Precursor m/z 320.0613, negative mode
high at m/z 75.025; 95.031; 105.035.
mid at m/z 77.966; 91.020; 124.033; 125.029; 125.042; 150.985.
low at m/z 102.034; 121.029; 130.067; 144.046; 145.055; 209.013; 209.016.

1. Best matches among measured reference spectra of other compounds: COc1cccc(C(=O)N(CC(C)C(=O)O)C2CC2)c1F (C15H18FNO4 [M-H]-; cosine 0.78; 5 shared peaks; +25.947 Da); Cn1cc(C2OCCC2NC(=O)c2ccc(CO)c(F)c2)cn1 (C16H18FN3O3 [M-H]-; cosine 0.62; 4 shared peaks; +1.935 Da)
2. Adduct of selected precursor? [M-H]-
3. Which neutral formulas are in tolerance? C12H16FNO6S (+1.1 ppm), C11H17FN3O3PS (-8.3 ppm), C16H16FNOS2 (+8.9 ppm); 67 CHNOPSFCl formulas within 10 ppm
4. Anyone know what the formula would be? C12H16FNO6S
5. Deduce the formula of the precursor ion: C12H15FNO6S-
6. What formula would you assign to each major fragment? 150.985 C7H3O2S-; 124.033 C7H5FO-; 95.031 C6H4F-; 77.966 NO2S-
7. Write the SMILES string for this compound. OC(=O)C(C)(COC)NS(=O)(=O)c1cccc(OC)c1F
8. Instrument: Bruker timsTOF Pro 2
9. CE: 60 eV
10. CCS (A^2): 164.8
